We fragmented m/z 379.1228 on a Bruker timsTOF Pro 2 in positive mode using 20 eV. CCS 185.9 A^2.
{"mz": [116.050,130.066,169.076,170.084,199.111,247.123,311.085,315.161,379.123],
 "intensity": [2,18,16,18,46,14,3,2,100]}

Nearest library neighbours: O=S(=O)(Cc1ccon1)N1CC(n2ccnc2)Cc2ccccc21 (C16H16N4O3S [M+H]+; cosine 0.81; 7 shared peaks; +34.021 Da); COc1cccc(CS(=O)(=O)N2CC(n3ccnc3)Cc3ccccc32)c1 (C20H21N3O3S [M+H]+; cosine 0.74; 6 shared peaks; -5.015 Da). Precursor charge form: [M+H]+. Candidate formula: C20H18N4O2S. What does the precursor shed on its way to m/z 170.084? C9H9N2O2S. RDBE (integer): 14. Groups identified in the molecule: aniline nitrogen, nitrile, sulfonamide, benzene ring, imidazole. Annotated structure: n1ccn(C2Cc3ccccc3N(S(=O)(=O)Cc3cccc(C#N)c3)C2)c1.
